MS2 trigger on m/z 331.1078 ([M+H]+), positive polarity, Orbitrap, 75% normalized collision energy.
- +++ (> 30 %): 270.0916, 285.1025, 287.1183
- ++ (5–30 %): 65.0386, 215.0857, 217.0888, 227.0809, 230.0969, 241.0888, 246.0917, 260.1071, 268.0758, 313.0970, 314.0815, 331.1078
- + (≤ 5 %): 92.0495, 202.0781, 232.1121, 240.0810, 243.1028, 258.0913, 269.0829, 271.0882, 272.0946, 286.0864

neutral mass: 330.1004
formula: C20H14N2O3
neutral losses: CO2 (carbon dioxide) to 287.1183, CH2O2 (formic acid (or H2O + CO)) to 285.1025
rdbe: 15
class: Organoheterocyclic compounds > Benzopyrans > 1-benzopyrans
name: Rhodamine 110
smiles: N=c1ccc2c(-c3ccccc3C(=O)O)c3ccc(N)cc3oc-2c1
